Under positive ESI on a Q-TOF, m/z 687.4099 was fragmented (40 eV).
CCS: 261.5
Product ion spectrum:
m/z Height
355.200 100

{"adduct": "[2M+Na]+", "formula": "C19H28N2O3"}
